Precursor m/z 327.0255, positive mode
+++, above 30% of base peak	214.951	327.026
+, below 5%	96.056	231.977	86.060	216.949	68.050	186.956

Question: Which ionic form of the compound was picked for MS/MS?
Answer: [M+H]+
Question: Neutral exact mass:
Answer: 326.0179
Question: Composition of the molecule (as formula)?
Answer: C12H12BrFN4O
Question: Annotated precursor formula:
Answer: C12H13BrFN4O+
Question: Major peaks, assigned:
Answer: 214.951 C8H5BrFO+
Question: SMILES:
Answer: O=C(NCc1cn(C)nn1)c1cc(F)cc(Br)c1C
Question: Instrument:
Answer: Bruker timsTOF Pro 2
Question: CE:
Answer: 20 eV
Question: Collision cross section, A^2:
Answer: 166.4
